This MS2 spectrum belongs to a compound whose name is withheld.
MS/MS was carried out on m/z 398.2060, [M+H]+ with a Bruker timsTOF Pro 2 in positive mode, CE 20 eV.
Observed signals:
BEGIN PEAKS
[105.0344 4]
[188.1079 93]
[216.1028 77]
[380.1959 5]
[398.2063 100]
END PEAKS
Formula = C20H26F3N3O2
Rdbe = 8
Smiles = CC1(C(=O)NCC2CCN(CC(F)(F)F)C2)CCCN1C(=O)c1ccccc1
